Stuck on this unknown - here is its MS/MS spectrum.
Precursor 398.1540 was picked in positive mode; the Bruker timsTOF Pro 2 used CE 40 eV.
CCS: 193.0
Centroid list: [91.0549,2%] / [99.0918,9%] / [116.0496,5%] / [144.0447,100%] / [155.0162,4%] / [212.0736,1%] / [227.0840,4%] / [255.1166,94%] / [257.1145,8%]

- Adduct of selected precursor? [M+H]+
- Ion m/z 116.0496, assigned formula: C8H6N+
- Give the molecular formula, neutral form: C21H23N3O3S
- RDBE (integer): 12
- Predicted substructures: amide; sulfonamide; benzene ring; indole
- Top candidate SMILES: Cc1ccc(S(=O)(=O)N2CCCN(C(=O)c3c[nH]c4ccccc34)CC2)cc1
- Chemical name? 3-[4-(4-methylbenzenesulfonyl)-1,4-diazepane-1-carbonyl]-1H-indole
